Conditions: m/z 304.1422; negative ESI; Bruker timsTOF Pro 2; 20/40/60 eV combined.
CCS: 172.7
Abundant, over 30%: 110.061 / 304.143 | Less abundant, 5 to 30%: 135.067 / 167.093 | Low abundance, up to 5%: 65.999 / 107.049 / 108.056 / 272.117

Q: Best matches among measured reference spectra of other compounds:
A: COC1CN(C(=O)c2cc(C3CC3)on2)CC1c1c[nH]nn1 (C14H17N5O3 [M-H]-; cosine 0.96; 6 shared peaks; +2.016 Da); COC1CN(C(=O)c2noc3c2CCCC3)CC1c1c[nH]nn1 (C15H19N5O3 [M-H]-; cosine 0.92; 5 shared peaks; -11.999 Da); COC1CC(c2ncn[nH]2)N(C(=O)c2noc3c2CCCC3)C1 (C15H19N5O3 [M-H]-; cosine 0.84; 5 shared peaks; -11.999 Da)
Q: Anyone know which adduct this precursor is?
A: [M-H]-
Q: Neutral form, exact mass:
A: 305.1488
Q: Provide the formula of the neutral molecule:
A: C14H19N5O3
Q: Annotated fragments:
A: 167.093 C7H11N4O-, 135.067 C6H7N4-, 110.061 C6H8NO-
Q: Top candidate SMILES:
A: COC1CN(C(=O)c2cc(C(C)C)on2)CC1c1c[nH]nn1
